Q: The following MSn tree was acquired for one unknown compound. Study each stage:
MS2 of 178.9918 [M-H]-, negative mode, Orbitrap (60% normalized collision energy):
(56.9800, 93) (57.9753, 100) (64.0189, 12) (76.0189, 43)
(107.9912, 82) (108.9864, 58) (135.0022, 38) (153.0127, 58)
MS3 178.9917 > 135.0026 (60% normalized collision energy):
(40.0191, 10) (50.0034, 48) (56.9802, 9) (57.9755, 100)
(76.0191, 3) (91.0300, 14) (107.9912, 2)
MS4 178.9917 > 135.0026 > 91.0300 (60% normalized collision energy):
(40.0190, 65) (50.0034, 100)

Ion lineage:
C7H3N2O2S- -(CO2)-> C6H3N2S- -(CS)-> C5H3N2-
Best-fit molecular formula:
C7H4N2O2S
Assigned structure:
O=C(O)c1ccc2nsnc2c1
